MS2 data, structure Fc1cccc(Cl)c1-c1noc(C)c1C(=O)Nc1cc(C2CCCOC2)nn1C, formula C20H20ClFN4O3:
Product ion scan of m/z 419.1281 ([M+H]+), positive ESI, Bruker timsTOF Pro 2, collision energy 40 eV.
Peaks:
#1 195.997|100 (C9H4ClFNO+)
#2 208.109|30
#3 190.098|28
#4 136.051|12
#5 419.129|11 (C20H21ClFN4O3+)
#6 347.072|10 (C16H13ClFN4O2+)
#7 238.007|10 (C11H6ClFNO2+)
#8 212.028|9 (C10H8ClFNO+)
#9 401.118|9 (C20H19ClFN4O2+)
#10 182.129|7
#11 168.002|4 (C8H4ClFN+)
#12 164.119|4
#13 335.108|3 (C16H17ClFN4O+)
#14 178.098|3 (C9H12N3O+)
#15 162.067|3 (C8H8N3O+)
#16 170.017|2 (C8H6ClFN+)
